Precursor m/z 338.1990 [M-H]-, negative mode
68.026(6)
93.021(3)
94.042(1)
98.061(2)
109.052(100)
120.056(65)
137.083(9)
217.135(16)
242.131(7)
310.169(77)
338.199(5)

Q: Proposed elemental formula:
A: C19H25N5O
Q: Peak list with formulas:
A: 310.169 C17H20N5O-; 217.135 C13H17N2O-; 137.083 C6H9N4-; 120.056 C6H6N3-; 109.052 C4H5N4-
Q: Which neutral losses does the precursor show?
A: C2H4 (ethylene) to 310.169
Q: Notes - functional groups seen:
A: amide, tertiary amine, benzene ring, piperidine
Q: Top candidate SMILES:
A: O=C(NC1(c2nnc[nH]2)CCC1)C1CCCN(Cc2ccccc2)C1
Q: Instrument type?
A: Bruker timsTOF Pro 2
Q: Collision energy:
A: 40 eV
Q: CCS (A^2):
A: 185.5
